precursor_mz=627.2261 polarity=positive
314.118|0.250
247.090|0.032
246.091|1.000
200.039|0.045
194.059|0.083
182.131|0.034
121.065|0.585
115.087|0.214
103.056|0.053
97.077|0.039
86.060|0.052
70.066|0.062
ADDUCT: [2M+H]+
NEUTRAL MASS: 313.1096
FORMULA: C13H19N3O4S
DIAGNOSTIC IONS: 70.066 = pyrrolinium (proline/pyrrolidine immonium)
SMILES: O=C1CCN(S(=O)(=O)N2CCCC2c2ccco2)CCN1
INSTRUMENT: Bruker timsTOF Pro 2
COLLISION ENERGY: 40 eV
CCS: 230.9
